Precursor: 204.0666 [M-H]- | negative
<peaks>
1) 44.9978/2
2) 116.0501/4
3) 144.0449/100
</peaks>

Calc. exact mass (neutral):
205.0739
Composition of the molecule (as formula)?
C11H11NO3
MS2 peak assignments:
144.0449 C9H6NO-; 116.0501 C8H6N-
Structure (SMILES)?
COc1ccc2c(ccn2CC(=O)O)c1
Which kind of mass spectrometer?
Orbitrap ID-X
Energy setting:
NCE 60
